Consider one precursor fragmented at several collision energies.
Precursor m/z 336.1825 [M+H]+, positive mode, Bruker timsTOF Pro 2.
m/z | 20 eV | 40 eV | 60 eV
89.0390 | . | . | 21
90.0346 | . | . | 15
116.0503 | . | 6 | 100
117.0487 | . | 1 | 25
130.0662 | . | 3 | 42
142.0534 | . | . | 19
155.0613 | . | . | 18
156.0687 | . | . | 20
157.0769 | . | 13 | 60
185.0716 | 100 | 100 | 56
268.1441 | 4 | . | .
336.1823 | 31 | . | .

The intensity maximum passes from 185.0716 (C11H9N2O+) at low energy to 116.0503 (C8H6N+) at high energy.
- Deduce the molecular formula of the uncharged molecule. C19H21N5O
- Propose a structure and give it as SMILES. C1CC(n2cccn2)CN(C(=O)c2ccc(-n3nccc3C)cc2)C1
- Common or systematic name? 1-[4-(5-methyl-1H-pyrazol-1-yl)benzoyl]-3-(1H-pyrazol-1-yl)piperidine
